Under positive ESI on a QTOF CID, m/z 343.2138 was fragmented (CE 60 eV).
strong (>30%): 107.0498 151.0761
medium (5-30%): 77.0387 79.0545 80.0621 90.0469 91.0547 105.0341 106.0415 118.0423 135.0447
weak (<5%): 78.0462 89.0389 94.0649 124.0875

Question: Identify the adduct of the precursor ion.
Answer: [M+H]+
Question: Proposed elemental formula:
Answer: C19H26N4O2
Question: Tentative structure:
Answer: CN(C)c1ccc(C2CCCN2Cc2ccc(OC)c(OC)c2)nn1
